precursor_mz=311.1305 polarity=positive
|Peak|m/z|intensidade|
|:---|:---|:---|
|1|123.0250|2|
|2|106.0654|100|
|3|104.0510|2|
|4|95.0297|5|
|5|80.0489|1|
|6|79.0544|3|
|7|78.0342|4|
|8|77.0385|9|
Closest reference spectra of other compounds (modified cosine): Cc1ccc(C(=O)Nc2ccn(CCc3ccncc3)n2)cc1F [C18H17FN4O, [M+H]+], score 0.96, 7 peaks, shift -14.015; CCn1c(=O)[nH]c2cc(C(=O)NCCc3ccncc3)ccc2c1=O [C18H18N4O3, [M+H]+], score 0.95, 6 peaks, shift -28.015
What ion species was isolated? [M+H]+
Which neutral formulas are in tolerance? C17H15FN4O (+0.8 ppm), C17H23FS2 (+2.3 ppm), C16H19FO5 (+5.1 ppm), C17H20F2OS (+9.5 ppm); 37 CHNOPSFCl formulas within 10 ppm
Top-ranked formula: C17H15FN4O
Functional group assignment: amide, benzene ring, pyridine, pyrazole, aryl fluoride
Which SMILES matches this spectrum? O=C(Nc1ccn(CCc2ccncc2)n1)c1ccc(F)cc1
MS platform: Bruker timsTOF Pro 2
CE: 60 eV
CCS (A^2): 238.2
